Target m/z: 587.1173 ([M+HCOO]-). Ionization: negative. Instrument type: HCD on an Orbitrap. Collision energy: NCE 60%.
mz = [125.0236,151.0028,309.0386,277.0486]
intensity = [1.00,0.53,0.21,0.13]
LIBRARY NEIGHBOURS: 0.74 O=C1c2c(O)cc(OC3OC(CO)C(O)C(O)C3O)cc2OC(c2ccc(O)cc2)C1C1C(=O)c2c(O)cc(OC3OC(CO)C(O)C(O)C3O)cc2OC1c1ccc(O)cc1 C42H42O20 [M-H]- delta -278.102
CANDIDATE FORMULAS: C23H18F3N8O3P (-0.1 ppm), C29H21Cl2FN6 (+0.4 ppm), C16H25Cl2F5N8OS (+4.0 ppm), C30H22O10 (-4.1 ppm), C18H31Cl2F3N4O3S2 (+4.5 ppm); 356 CHNOPSFCl formulas within 5 ppm
FORMULA: C30H22O10
SMILES: c1cc(C2Oc3cc(O)cc(O)c3C(=O)C2C2C(=O)c3c(O)cc(O)cc3OC2c2ccc(O)cc2)ccc1O
REPORTED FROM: Stellera chamaejasme, Wikstroemia sikokiana, Diphysa robinioides, among others
